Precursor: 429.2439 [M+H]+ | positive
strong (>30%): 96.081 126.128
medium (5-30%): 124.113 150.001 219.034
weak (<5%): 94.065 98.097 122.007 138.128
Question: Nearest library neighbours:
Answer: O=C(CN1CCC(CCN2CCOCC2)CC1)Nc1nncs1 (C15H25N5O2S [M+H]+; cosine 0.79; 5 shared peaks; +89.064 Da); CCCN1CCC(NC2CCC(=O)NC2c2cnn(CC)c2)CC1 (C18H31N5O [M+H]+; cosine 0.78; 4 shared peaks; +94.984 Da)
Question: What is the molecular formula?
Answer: C22H32N6OS
Question: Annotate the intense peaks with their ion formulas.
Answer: 219.034 C9H7N4OS+; 126.128 C8H16N+; 124.113 C8H14N+; 96.081 C6H10N+
Question: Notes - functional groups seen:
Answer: tertiary amine, piperidine, thiophene, pyrimidine
Question: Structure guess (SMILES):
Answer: CCN(CCC1CCN(Cc2nnc3n(C)c(=O)c4sccc4n23)CC1)CC1CC1
Question: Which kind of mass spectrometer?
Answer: Bruker timsTOF Pro 2
Question: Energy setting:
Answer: 60 eV
Question: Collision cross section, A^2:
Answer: 202.4
